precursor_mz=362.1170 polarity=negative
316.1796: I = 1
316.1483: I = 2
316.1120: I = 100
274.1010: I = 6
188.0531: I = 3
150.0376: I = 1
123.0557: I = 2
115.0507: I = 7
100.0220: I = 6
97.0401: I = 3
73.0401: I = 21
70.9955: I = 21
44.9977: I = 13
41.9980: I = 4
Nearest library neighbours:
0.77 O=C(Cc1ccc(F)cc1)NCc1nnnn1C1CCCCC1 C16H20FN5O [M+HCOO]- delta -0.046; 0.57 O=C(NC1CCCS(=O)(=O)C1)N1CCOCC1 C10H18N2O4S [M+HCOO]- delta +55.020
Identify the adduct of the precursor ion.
[M+HCOO]-
Neutral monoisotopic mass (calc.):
317.1198
Which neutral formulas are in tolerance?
C8H18ClF2N7O2 (+3.0 ppm), C16H19N3O2S (-3.2 ppm), C14H13F2N7 (-4.0 ppm); 24 CHNOPSFCl formulas within 5 ppm
What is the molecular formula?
C16H19N3O2S
Which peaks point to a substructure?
41.9980 = cyanate
What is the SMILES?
CC(=O)NCC(=O)NCc1sc(-c2ccccc2C)nc1C
MS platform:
Orbitrap ID-X
Collision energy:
stepped or merged NCE 15/20/60
